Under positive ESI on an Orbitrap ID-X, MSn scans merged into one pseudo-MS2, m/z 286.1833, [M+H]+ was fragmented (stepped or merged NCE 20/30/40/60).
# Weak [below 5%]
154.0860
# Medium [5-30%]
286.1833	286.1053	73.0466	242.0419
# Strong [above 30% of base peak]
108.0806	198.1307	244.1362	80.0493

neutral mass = 285.1760
formula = C14H27NO3Si
neutral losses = C3H6 (propene) to 244.1362
smiles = CC(C)OC(=O)C12CCCN1CC(O[Si](C)(C)C)C2
